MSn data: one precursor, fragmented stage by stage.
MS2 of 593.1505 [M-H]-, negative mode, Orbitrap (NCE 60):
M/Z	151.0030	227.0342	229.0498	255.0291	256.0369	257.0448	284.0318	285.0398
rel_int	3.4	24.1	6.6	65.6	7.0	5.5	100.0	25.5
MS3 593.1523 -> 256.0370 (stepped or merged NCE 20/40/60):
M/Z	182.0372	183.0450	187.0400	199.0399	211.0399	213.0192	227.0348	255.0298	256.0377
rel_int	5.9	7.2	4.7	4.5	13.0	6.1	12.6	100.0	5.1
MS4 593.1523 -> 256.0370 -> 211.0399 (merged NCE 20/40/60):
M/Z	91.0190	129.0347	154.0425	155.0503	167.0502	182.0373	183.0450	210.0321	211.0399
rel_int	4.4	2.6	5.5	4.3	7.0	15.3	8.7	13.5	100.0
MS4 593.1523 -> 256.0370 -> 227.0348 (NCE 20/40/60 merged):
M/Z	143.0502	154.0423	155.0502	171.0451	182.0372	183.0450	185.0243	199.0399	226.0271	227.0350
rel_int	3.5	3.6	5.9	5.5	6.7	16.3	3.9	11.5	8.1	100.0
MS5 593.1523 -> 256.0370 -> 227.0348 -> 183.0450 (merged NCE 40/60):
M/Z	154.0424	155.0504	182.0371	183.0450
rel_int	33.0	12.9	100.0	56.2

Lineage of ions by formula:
C27H29O15- -(C13H21O10)-> C14H8O5- -(CHO2)-> C13H7O3-
C27H29O15- -(C13H21O10)-> C14H8O5- -(CHO)-> C13H7O4- -(CO2)-> C12H7O2-
1. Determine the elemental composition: C27H30O15
2. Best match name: Kaempferol 3-robinobioside
3. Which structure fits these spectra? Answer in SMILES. Oc1cc(O)c2c(=O)c(OC3OC(COC4OC(C)C(O)C(O)C4O)C(O)C(O)C3O)c(-c3ccc(O)cc3)oc2c1
